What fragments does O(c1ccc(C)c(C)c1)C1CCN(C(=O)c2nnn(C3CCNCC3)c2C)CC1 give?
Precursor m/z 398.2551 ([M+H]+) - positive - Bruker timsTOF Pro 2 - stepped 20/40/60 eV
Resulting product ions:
- big peaks (>30%): 82.0656 [C5H8N+] 84.0814 [C5H10N+] 315.1844 370.2499 398.2566 [C22H32N5O2+]
- mid-size peaks (5-30%): 136.0767 167.1185
Collision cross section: 220.3
